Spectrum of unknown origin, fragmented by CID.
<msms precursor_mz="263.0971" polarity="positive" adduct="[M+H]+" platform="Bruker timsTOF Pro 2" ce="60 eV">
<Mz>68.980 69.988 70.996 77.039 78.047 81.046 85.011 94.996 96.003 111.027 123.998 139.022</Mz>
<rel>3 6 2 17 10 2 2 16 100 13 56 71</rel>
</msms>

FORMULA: C12H14N4OS
SMILES: CCc1ccc(C(=O)NCc2nccc(N)n2)s1
NAME: N-[(4-aminopyrimidin-2-yl)methyl]-5-ethylthiophene-2-carboxamide
